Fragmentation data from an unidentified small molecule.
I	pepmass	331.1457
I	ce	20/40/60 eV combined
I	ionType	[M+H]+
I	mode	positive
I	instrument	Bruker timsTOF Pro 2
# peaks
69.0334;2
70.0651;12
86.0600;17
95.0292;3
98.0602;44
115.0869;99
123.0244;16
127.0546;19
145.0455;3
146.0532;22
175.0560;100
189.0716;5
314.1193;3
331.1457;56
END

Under [M+H]+, neutral M equals 331.1457 - 1.0073 = 330.1384 Da.
Of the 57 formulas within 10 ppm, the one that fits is C18H19FN2O3 (+1.4 ppm, RDBE 10).
Key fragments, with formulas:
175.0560 C11H8FO+, loss of C7H12N2O2
146.0532 C10H7F+, loss of C8H13N2O3
127.0546 C10H7+, loss of C8H13FN2O3
115.0869 C5H11N2O+, loss of C13H9FO2
98.0602 C5H8NO+, loss of C13H12FNO2
Explained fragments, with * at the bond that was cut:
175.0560 *Cc1ccc(-c2ccccc2F)o1
115.0869 *N1CCC(C(N)=O)C1
We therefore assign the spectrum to NC(=O)C1CCN(C(=O)CCc2ccc(-c3ccccc3F)o2)C1, a compound of formula C18H19FN2O3.
